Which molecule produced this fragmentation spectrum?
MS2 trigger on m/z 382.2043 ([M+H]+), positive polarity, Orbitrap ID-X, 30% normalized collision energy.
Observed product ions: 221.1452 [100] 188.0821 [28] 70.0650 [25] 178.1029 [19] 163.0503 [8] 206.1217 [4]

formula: C21H24FN5O
smiles: CC(NC(=O)c1cn2ccccc2n1)c1cc(F)ccc1N1CCN(C)CC1
